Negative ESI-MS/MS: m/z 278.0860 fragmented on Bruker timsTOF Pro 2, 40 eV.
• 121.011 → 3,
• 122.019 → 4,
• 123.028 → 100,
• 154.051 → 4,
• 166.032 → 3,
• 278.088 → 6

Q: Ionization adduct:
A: [M-H]-
Q: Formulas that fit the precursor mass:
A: C8H16F3NO6 (+1.1 ppm), C14H17NO3S (+1.3 ppm), C10H16F2N3O2P (-5.5 ppm); 24 CHNOPSFCl formulas within 10 ppm
Q: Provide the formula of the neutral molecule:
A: C14H17NO3S
Q: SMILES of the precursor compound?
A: c1c(C(=O)NC2CCCC2C(=O)O)sc2c1CCC2
